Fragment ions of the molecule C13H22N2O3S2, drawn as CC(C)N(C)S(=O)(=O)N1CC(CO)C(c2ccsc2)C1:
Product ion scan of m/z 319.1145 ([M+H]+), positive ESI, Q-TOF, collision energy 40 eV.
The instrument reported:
<72.081, 3> C4H10N+; <78.001, 6> CH4NOS+; <93.996, 17> CH4NO2S+; <97.011, 31> C5H5S+; <103.054, 3>; <110.019, 2> C6H6S+; <111.027, 3> C6H7S+; <115.055, 13>; <123.026, 100> C7H7S+; <131.073, 2>; <134.019, 7> C8H6S+; <135.027, 8> C8H7S+; <136.043, 3> C4H10NO2S+; <137.043, 31> C8H9S+; <147.027, 3> C9H7S+; <149.040, 23>; <164.053, 12> C9H10NS+; <165.061, 5> C9H11NS+; <166.069, 15> C9H12NS+; <182.064, 2> C9H12NOS+
